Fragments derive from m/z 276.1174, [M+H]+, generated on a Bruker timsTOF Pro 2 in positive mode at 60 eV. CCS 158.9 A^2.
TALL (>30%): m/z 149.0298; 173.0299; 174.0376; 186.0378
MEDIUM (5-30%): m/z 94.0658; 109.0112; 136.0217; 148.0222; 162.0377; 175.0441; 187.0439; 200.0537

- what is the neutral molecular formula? C14H17N3OS
- State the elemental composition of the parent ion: C14H18N3OS+
- Resolved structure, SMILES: CNC(=O)N1CCC(c2nc3ccccc3s2)CC1
